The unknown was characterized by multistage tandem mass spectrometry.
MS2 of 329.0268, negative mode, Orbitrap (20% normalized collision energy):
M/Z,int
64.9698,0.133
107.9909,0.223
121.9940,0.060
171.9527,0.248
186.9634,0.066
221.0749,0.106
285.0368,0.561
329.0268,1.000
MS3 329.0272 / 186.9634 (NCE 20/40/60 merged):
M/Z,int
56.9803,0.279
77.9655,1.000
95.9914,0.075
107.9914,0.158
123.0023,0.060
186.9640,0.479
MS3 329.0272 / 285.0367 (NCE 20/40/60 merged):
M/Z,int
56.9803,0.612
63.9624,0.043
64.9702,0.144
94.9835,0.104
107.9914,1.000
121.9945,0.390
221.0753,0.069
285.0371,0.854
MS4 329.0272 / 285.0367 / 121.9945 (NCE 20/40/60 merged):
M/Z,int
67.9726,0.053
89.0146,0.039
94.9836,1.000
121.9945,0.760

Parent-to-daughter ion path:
C12H13N2O5S2-, minus C7H10O3 gives C5H3N2O2S2-
C12H13N2O5S2-, minus CO2 gives C11H13N2O3S2-
ADDUCT: [M-H]-
FORMULA: C12H14N2O5S2
SMILES: COC1(C(=O)O)CCN(S(=O)(=O)c2ccc(C#N)s2)CC1
